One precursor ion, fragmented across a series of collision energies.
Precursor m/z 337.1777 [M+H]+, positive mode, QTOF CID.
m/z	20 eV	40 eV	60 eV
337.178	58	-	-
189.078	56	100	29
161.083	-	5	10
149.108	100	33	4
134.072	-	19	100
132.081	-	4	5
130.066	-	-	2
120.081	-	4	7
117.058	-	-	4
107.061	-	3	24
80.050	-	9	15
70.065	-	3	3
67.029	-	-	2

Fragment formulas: 189.078 C9H9N4O+; 161.083 C8H9N4+; 149.108 C9H13N2+; 107.061 C6H7N2+; 80.050 C5H6N+
What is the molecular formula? C18H20N6O
Structure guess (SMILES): Cc1cc(C)n2nc(CC(=O)N3CCCC3c3ccccn3)nc2n1
Which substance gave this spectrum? 2-{5,7-dimethyl-[1,2,4]triazolo[1,5-a]pyrimidin-2-yl}-1-[2-(pyridin-2-yl)pyrrolidin-1-yl]ethan-1-one
